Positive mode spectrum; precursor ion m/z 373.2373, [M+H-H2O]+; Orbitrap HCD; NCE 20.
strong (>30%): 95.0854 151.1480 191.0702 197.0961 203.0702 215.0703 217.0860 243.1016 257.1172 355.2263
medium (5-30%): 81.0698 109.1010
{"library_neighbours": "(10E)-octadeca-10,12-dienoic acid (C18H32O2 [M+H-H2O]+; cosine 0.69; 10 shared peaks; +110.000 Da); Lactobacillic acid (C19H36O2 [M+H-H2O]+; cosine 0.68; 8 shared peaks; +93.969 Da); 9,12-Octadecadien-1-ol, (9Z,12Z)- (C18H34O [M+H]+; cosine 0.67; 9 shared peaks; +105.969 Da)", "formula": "C23H34O5", "precursor_ion": "C23H33O4+", "neutral_losses": "H2O (water) to 355.2263", "smiles": "CCCCCC(O)CCC1C(O)CC2Cc3c(cccc3OCC(=O)O)CC21", "name": "Treprostinil"}
